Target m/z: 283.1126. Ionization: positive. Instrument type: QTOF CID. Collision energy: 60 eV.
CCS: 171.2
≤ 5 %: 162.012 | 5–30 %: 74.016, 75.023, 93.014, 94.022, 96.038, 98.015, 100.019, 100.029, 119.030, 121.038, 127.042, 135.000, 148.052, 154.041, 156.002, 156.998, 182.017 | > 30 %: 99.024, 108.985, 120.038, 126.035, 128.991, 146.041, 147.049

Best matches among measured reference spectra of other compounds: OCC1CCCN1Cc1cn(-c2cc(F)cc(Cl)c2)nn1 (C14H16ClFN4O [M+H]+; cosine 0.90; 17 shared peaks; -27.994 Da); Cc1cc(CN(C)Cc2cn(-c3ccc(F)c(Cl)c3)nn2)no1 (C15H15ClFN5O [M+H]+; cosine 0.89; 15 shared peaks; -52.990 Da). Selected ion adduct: [M+H]+. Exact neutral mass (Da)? 282.1048. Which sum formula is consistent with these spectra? C13H16ClFN4. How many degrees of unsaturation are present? 7. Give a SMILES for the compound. CC(C)(C)NCc1cn(-c2cc(F)cc(Cl)c2)nn1.
